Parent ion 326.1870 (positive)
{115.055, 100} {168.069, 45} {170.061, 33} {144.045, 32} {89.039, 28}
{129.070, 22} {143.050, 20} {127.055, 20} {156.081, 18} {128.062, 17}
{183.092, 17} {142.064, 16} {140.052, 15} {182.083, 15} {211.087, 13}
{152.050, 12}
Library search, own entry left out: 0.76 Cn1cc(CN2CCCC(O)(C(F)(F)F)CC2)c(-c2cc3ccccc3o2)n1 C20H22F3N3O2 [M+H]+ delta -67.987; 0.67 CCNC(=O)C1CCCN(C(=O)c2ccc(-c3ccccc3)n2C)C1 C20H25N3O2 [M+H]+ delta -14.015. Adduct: [M+H]+. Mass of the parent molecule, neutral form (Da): 325.1790. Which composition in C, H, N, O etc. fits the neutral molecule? C19H23N3O2. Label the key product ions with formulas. 183.092 C12H11N2+; 168.069 C11H8N2+; 89.039 C7H5+. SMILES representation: COC1CC(N(C)Cc2cn(C)nc2-c2cc3ccccc3o2)C1. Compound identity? (1s,3s)-N-{[3-(1-benzofuran-2-yl)-1-methyl-1H-pyrazol-4-yl]methyl}-3-methoxy-N-methylcyclobutan-1-amine. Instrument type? Bruker timsTOF Pro 2. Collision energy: 60 eV. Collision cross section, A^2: 174.9.
